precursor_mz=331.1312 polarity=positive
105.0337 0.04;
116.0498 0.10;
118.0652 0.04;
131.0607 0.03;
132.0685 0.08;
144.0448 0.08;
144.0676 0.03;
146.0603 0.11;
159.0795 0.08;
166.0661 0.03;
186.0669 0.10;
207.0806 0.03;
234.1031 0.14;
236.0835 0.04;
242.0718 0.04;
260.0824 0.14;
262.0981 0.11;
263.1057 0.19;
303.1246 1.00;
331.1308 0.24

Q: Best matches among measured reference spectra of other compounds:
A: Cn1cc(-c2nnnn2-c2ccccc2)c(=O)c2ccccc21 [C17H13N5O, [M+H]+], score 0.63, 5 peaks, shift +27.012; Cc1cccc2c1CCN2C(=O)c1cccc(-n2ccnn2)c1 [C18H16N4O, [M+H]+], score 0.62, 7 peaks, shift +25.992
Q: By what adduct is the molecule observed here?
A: [M+H]+
Q: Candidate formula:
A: C18H14N6O
Q: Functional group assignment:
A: amide, benzene ring, imidazole
Q: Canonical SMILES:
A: O=C(Nc1cccc(-n2ccnc2)c1)c1cccc(-n2ccnn2)c1
Q: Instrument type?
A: Bruker timsTOF Pro 2
Q: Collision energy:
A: stepped 20/40/60 eV
Q: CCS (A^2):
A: 178.8
